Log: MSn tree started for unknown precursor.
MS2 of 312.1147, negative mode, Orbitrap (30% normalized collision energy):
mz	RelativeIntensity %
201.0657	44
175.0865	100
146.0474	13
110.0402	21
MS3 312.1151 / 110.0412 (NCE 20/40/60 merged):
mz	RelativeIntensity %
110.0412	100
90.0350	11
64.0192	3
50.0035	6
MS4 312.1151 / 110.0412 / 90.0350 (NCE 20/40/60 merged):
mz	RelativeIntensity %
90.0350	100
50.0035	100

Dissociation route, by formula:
C17H15FN3O2-, minus C11H10N2O2 gives C6H5FN-, minus FH gives C6H4N-
{"adduct": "[M-H]-", "formula": "C17H16FN3O2", "smiles": "CCN1C(=O)Cc2cc(NC(=O)Nc3ccc(F)cc3)ccc21"}
